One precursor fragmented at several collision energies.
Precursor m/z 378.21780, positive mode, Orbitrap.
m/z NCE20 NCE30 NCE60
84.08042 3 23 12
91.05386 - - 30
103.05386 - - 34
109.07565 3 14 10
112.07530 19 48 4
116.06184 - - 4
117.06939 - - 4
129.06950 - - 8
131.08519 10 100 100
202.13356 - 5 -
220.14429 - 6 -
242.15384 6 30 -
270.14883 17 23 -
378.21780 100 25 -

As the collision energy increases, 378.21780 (C23H28N3O2+) gives way to 131.08519 (C10H11+) as the dominant ion.
Which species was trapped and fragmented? [M+H]+
What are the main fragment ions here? 270.14883 C17H20NO2+; 242.15384 C16H20NO+; 131.08519 C10H11+; 112.07530 C6H10NO+; 109.07565 C6H9N2+; 103.05386 C8H7+; 91.05386 C7H7+; 84.08042 C5H10N+
Formula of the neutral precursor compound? C23H27N3O2
Putative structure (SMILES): Cc1ccc(NC(=O)C2CCCN(C(=O)C3(c4ccccc4)CCC3)C2)nc1
